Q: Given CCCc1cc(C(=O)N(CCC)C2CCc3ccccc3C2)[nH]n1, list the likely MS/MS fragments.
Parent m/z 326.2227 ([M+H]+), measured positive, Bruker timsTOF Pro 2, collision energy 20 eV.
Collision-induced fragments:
131.086  22.2% (C10H11+)
137.072  17.7% (C7H9N2O+)
196.145  100.0% (C10H18N3O+)
326.223  6.0% (C20H28N3O+)
